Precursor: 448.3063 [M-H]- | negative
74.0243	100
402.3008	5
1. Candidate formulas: C26H43NO5 (-1.2 ppm), C22H39F4N5 (-1.3 ppm), C27H47NS2 (-3.2 ppm), C23H44FNO6 (-3.8 ppm); 16 CHNOPSFCl formulas within 5 ppm
2. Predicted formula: C26H43NO5
3. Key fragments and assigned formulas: 402.3008 C25H40NO3-; 74.0243 C2H4NO2-
4. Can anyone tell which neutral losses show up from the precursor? CH2O2 (formic acid (or H2O + CO)) to 402.3008
5. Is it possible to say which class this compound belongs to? Steroids and steroid derivatives / Bile acids, alcohols and derivatives
6. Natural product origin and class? Terpenoids / Steroids / Cholane steroids
7. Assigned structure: CC(CCC(=O)NCC(=O)O)C1CCC2C3CCC4CC(O)CCC4(C)C3CC(O)C12C
8. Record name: Glycodeoxycholic acid
9. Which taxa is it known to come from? Streptomyces nigra, Caenorhabditis elegans
10. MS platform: Orbitrap ID-X
11. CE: NCE 60%
